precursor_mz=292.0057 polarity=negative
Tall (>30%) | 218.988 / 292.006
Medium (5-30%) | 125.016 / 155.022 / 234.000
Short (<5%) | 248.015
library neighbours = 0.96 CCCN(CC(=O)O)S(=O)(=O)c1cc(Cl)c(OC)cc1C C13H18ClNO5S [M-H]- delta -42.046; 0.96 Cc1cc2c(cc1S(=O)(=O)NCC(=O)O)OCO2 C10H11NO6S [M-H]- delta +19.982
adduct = [M-H]-
candidate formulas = C8H6ClF2N5O3 (+0.9 ppm), C10H12ClNO5S (+1.7 ppm), C6H6Cl2FN9 (+7.7 ppm); 57 CHNOPSFCl formulas within 10 ppm
formula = C10H12ClNO5S
fragments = 234.000 C8H9ClNO3S-, 218.988 C8H8ClO3S-, 125.016 C7H6Cl-
smiles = COc1cc(C)c(S(=O)(=O)NCC(=O)O)cc1Cl
instrument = Bruker timsTOF Pro 2
collision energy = stepped 20/40/60 eV
ccs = 161.8
